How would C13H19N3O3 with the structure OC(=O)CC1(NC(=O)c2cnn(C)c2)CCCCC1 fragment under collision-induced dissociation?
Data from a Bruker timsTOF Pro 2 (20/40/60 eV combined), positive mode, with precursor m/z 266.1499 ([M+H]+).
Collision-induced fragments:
m/z 81.070 0.10 "C6H9+"; 82.029 0.06 "C4H4NO+"; 83.061 0.07 "C4H7N2+"; 98.097 0.07 "C6H12N+"; 109.040 1.00 "C5H5N2O+"; 123.081 0.08 "C8H11O+"; 126.067 0.37 "C5H8N3O+"; 266.150 0.16 "C13H20N3O3+"
CCS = 158.8
